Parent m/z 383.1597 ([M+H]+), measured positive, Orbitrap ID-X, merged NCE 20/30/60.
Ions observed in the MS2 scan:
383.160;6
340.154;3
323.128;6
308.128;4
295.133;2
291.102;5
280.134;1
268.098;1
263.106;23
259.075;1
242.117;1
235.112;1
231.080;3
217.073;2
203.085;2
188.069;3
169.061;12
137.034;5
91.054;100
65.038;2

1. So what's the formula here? C21H22N2O5
2. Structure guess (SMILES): COC(=O)C1=C(C)NC(=O)NC1c1ccc(OCc2ccccc2)c(OC)c1
